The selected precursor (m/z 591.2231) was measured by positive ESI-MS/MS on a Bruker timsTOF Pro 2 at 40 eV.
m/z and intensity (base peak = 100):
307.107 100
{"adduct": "[2M+Na]+", "neutral_mass": "284.1172", "formula": "C13H17FN2O4", "fragments": "307.107 C13H17FN2NaO4+"}
